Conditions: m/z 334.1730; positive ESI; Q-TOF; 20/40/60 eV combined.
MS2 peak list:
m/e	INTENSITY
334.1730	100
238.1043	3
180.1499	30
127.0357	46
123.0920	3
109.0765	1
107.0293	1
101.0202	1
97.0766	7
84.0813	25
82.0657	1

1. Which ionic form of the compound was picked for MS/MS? [M+H]+
2. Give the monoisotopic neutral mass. 333.1653
3. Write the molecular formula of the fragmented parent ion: C18H22F2N3O+
4. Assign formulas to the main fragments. 180.1499 C10H18N3+; 127.0357 C7H5F2+; 123.0920 C7H11N2+; 97.0766 C5H9N2+; 84.0813 C5H10N+
5. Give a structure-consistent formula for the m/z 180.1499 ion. C10H18N3+
6. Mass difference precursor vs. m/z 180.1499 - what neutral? C8H4F2O
7. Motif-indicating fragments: 84.0813 = tetrahydropyridinium (piperidine type)
8. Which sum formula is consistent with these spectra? C18H21F2N3O
9. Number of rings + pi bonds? 9
10. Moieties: amide, benzene ring, piperidine, pyrazole, aryl fluoride
11. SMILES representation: CCn1cc(C2CCN(C(=O)Cc3cc(F)ccc3F)CC2)cn1
